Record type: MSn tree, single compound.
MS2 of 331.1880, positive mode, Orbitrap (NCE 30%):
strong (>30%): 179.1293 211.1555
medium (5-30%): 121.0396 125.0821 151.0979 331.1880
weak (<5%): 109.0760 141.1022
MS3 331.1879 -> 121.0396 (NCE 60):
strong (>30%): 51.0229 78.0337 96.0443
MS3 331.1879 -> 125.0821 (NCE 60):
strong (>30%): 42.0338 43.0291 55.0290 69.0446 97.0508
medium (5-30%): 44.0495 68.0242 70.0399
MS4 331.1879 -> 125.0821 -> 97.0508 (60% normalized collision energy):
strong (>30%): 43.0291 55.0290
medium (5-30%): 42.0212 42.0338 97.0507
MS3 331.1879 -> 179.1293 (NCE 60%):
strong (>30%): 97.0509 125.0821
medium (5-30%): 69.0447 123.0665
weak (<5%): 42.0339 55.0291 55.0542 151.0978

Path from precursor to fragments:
C16H23N6O2+ -(C10H18N4O)-> C6H5N2O+
C16H23N6O2+ -(C11H14N2O2)-> C5H9N4+ -(C2H4)-> C3H5N4+
C16H23N6O2+ -(C7H8N2O2)-> C9H15N4+
ADDUCT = [M+H]+
FORMULA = C16H22N6O2
SMILES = CCn1c(C(=O)Nc2ccccn2)nnc1N1CCC(OC)CC1
